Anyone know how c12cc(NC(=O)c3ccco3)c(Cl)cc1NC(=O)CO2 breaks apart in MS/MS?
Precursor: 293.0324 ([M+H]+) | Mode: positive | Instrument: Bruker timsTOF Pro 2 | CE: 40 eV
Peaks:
95.0133 100 C5H3O2+
135.0558 6 C7H7N2O+
141.0218 3 C6H6ClN2+
163.0506 2 C8H7N2O2+
164.0348 2
165.0428 5
169.0173 20 C7H6ClN2O+
197.0120 13 C8H6ClN2O2+
229.0621 3 C12H9N2O3+
258.0650 7 C13H10N2O4+
